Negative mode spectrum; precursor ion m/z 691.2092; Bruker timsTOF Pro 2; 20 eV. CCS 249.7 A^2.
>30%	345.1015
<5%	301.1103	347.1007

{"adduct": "[2M-H]-", "formula": "C18H19ClN2O3", "rdbe": "10"}
